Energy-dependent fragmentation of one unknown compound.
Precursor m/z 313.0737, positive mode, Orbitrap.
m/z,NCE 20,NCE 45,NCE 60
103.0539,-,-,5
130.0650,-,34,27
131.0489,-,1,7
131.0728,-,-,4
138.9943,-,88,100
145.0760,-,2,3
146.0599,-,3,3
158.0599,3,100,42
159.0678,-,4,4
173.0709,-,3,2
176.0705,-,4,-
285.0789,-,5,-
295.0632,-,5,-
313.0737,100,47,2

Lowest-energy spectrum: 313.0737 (C17H14ClN2O2+) on top. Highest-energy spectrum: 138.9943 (C7H4ClO+) on top.
Q: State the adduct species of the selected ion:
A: [M+H]+
Q: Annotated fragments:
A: 158.0599 C10H8NO+, 138.9943 C7H4ClO+, 130.0650 C9H8N+
Q: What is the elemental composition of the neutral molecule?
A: C17H13ClN2O2
Q: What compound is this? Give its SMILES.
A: O=C(NCc1ccc(-c2ccco2)nc1)c1ccccc1Cl
